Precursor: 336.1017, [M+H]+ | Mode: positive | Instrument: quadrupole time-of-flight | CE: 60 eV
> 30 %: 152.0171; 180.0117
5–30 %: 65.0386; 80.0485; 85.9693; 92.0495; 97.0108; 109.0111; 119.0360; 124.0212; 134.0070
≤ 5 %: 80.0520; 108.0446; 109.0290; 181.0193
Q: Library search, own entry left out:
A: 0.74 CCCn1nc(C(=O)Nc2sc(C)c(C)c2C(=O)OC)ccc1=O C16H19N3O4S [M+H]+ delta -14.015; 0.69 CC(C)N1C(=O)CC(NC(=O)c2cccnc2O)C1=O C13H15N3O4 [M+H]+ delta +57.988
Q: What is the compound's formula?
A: C15H17N3O4S
Q: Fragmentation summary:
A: 180.0117 C8H6NO2S+; 152.0171 C7H6NOS+; 124.0212 C6H6NS+
Q: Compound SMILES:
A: CCOC(=O)c1c(NC(=O)c2ccc(=O)n(C)n2)sc(C)c1C
